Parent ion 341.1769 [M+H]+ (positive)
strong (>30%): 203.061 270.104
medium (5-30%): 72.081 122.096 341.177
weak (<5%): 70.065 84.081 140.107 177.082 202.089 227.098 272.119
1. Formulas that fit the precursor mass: C11H22F6N4O (-0.5 ppm), C19H21FN4O (-0.9 ppm), C11H25FN6O3S (+1.0 ppm), C13H29ClN4O2S (-1.0 ppm), C16H30F2OS2 (-2.9 ppm); 22 CHNOPSFCl formulas within 5 ppm
2. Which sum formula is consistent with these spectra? C19H21FN4O
3. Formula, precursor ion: C19H22FN4O+
4. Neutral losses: C4H9N (pyrrolidine) to 270.104
5. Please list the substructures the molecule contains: amide; tertiary amine; benzene ring; pyrrolidine; pyrazole; aryl fluoride; alkyne
6. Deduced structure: Cn1nc(-c2ccc(F)cc2)cc1C(=O)NCC#CCN1CCCC1
7. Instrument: Orbitrap ID-X
8. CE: 30% (normalized)
